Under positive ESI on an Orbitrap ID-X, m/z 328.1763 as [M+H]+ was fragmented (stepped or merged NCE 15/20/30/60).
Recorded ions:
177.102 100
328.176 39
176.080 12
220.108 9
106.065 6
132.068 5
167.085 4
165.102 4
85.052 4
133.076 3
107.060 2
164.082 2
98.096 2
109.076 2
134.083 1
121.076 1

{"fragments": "220.108 C11H14N3O2+, 177.102 C10H13N2O+, 165.102 C9H13N2O+, 133.076 C8H9N2+, 132.068 C8H8N2+", "formula": "C17H21N5O2", "smiles": "O=C(NCc1ccc(N2CCOCC2)nc1)c1ncnc(C)c1C"}
